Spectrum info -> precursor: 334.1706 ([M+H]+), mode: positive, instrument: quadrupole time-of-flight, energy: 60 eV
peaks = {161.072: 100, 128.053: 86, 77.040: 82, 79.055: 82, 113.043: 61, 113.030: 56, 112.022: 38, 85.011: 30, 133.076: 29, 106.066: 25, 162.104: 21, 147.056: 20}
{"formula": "C16H23N5OS", "smiles": "CC(C)c1cnc(CNCC2CCn3ncc(C(N)=O)c3C2)s1"}
